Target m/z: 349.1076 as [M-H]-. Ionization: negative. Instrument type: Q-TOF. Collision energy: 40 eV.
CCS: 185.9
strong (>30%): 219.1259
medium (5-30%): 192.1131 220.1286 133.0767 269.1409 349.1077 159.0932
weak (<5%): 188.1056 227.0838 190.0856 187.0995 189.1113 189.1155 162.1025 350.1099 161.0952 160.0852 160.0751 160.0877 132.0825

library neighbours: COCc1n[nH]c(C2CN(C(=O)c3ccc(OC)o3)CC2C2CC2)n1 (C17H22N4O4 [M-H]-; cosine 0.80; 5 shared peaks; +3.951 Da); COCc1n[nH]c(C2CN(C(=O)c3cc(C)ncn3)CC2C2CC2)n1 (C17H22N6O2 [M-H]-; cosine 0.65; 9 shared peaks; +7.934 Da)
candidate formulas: C16H19ClN4O3 (+0.9 ppm), C12H20F2N6S2 (-2.9 ppm), C14H23O8P (+5.2 ppm), C9H16ClFN10O2 (+5.3 ppm), C14H18ClF3N4O (+7.9 ppm); 100 CHNOPSFCl formulas within 10 ppm
formula: C16H19ClN4O3
precursor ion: C16H18ClN4O3-
smiles: COCc1n[nH]c(C2CN(C(=O)c3ccoc3Cl)CC2C2CC2)n1
